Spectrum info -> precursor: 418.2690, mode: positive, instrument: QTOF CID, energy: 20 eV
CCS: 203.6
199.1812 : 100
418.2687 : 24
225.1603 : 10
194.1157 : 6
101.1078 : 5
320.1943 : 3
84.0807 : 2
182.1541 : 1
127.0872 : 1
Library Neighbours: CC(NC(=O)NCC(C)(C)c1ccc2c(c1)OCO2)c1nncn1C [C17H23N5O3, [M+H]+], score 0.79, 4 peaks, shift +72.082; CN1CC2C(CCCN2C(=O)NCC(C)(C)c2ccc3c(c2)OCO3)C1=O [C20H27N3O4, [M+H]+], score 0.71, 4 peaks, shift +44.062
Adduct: [M+H]+
Formula: C21H34F3N3O2
Groups: amide, urea, piperidine, trifluoromethyl
Smiles: CCC(CC)C(=O)N1CCC(NC(=O)NC23CCC(C(F)(F)F)(CC2)CC3)CC1
Name: 3-[1-(2-ethylbutanoyl)piperidin-4-yl]-1-[4-(trifluoromethyl)bicyclo[2.2.2]octan-1-yl]urea
